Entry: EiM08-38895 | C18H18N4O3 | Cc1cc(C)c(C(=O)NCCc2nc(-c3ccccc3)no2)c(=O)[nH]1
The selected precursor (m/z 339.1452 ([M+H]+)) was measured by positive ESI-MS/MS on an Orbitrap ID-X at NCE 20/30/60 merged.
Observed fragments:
mz[55.0178]=5.8 <C3H3O+>
mz[94.0650]=4.8 <C6H8N+>
mz[150.0548]=74.0 <C8H8NO2+>
mz[167.0815]=2.7 <C8H11N2O2+>
mz[168.0654]=100.0
mz[173.0709]=3.4 <C10H9N2O+>
